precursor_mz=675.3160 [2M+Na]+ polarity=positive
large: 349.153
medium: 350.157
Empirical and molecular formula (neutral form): C19H22N2O3
Any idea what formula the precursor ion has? C38H44N4NaO6+
Which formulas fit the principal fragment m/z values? 349.153 C19H22N2NaO3+
Instrument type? Bruker timsTOF Pro 2
CE: 40 eV
CCS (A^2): 245.8
